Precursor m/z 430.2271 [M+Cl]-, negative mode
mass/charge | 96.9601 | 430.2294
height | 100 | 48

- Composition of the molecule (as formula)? C24H33N3O2
- Which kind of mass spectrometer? Orbitrap ID-X
- CE: NCE 15%
